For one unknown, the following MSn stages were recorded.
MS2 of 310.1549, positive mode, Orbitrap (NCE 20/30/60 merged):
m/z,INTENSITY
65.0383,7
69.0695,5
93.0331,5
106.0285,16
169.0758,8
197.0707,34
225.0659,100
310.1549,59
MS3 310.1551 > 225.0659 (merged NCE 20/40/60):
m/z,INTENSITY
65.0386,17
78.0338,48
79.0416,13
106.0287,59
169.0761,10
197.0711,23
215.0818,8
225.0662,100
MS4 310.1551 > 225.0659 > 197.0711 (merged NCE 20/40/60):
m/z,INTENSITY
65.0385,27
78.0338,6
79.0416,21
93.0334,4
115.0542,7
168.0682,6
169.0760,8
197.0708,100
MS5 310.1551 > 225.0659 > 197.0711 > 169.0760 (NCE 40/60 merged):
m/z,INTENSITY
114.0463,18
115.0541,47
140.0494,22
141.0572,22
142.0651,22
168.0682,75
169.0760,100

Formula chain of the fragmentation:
C18H20N3O2+ -(C5H11N)-> C13H9N2O2+ -(CO)-> C12H9N2O+ -(CO)-> C11H9N2+
- Precursor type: [M+H]+
- What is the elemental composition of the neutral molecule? C18H19N3O2
- Name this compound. N-[3-(1-piperidinylcarbonyl)phenyl]isonicotinamide
- Give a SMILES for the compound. O=C(Nc1cccc(C(=O)N2CCCCC2)c1)c1ccncc1
